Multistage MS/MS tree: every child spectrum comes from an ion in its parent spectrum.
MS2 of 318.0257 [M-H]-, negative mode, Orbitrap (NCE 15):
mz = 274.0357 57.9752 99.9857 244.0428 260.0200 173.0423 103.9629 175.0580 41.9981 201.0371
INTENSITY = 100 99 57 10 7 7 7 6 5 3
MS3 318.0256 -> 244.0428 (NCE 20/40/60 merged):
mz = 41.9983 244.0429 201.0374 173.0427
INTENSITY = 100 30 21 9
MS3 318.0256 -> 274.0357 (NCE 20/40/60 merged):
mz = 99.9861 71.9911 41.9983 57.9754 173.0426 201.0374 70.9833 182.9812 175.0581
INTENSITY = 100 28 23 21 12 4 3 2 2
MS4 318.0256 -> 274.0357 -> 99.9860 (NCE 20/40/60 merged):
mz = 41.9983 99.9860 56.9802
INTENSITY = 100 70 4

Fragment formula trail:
C15H12NO3S2- -(C2H2OS)-> C13H10NO2S-
C15H12NO3S2- -(CO2)-> C14H12NOS2- -(C11H10S)-> C3H2NOS-
FORMULA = C15H13NO3S2
CLASS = Organic acids and derivatives > Carboxylic acids and derivatives > Amino acids, peptides, and analogues
SMILES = c1cccc(C=C(C)C=C2SC(=S)N(CC(=O)O)C2=O)c1
NAME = Epalrestate
